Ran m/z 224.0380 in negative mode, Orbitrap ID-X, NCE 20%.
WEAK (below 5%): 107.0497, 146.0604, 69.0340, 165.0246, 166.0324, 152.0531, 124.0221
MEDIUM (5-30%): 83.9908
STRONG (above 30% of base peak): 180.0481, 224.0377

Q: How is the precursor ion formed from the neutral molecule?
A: [M-H]-
Q: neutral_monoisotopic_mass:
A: 225.0460
Q: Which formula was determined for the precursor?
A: C10H10NO3S-
Q: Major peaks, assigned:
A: 180.0481 C9H10NOS-
Q: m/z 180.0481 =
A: C9H10NOS-
Q: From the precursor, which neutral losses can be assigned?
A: CO2 (carbon dioxide) to 180.0481
Q: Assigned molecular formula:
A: C10H11NO3S
Q: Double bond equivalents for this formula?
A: 6
Q: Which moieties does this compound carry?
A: carboxylic acid, lactam, thiophene
Q: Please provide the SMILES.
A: N1(CC(=O)O)C(=O)CCCc2sccc21
